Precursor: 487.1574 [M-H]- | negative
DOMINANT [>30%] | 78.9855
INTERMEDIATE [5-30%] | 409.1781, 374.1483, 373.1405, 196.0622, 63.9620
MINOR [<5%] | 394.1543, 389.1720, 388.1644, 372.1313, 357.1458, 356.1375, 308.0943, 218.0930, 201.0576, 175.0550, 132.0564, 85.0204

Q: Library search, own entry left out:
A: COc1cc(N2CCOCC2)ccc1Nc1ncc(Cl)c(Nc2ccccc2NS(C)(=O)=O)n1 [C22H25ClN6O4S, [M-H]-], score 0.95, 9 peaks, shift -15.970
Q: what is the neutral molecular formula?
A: C22H25FN6O4S
Q: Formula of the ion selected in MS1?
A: C22H24FN6O4S-
Q: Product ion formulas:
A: 373.1405 C20H17N6O2-, 78.9855 CH3O2S-, 63.9620 O2S-
Q: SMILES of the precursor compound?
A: c1(Nc2ccccc2NS(C)(=O)=O)nc(Nc2ccc(N3CCOCC3)cc2OC)ncc1F
Q: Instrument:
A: Orbitrap ID-X
Q: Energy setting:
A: 45% (normalized)
